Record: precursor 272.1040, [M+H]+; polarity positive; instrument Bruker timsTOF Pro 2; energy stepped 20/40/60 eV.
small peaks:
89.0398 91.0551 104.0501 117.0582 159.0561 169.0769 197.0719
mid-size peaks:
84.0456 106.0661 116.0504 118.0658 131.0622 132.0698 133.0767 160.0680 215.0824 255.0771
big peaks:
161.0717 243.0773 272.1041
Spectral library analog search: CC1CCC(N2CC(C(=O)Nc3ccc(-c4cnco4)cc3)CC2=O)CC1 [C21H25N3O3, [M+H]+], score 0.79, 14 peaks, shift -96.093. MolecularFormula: C14H13N3O3. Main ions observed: 243.0773 C13H11N2O3+, 215.0824 C12H11N2O2+, 161.0717 C9H9N2O+, 133.0767 C8H9N2+, 106.0661 C7H8N+. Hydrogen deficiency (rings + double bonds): 10. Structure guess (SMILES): O=C1CC(C(=O)Nc2ccc(-c3cnco3)cc2)CN1.
